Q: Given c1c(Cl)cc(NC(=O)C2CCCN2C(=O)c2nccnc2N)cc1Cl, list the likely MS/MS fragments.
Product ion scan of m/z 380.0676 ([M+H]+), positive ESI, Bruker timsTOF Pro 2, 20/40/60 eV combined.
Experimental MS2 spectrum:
              mass Relative intensity         assignment
--------------------------------------------------------
            94.041               0.44            C4H4N3+
            96.056               0.05            C4H6N3+
           122.036               0.30           C5H4N3O+
           191.094               1.00          C9H11N4O+
           198.125               0.05
           219.088               0.07        C10H11N4O2+
           380.068               0.43     C16H16Cl2N5O2+
Collision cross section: 188.8
